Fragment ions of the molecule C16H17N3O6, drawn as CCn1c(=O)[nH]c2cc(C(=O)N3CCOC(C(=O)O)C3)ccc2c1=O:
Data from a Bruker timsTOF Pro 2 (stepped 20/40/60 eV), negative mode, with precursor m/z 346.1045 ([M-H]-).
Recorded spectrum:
strong (>30%): 346.1038 258.0884
medium (5-30%): 302.1143 230.0567 228.0775 214.0622
weak (<5%): 189.0669 188.0585 187.0521
